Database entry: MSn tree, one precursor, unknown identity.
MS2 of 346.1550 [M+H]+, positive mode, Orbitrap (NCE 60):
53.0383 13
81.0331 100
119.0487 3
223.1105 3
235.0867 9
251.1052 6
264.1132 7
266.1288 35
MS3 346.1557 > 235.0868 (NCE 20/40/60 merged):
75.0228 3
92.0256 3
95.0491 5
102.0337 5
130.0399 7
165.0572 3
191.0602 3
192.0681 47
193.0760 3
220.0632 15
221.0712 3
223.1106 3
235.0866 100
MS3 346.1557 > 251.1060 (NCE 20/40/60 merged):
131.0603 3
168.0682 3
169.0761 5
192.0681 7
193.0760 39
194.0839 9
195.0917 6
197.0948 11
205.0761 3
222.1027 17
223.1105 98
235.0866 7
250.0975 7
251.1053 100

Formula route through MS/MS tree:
C21H20N3O2+ -(C6H9NO)-> C15H11N2O+
Which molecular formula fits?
C21H19N3O2
Connectivity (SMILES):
COc1ccc(-c2nc(N(C)Cc3ccco3)c3ccccc3n2)cc1
State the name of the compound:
N-[(FURAN-2-YL)METHYL]-2-(4-METHOXYPHENYL)-N-METHYLQUINAZOLIN-4-AMINE
